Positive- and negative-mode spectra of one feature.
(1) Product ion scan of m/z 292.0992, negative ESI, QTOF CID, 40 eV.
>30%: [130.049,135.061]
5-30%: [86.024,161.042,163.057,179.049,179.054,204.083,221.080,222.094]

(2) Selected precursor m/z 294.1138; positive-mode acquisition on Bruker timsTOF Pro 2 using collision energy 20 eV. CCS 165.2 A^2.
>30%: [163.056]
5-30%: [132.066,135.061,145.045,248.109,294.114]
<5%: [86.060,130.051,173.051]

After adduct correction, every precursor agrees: 293.1065 from 292.0992 as [M-H]-, 293.1065 from 294.1138 as [M+H]+.
1. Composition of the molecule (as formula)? C15H16FNO4
2. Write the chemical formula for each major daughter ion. from the [M-H]- precursor, 204.083 C12H11FNO-, 161.042 C10H6FO-, 135.061 C9H8F-, 130.049 C5H8NO3-, 86.024 C3H4NO2-
3. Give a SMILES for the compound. O=C(O)C1CN(C(=O)C2CC2c2cccc(F)c2)CCO1
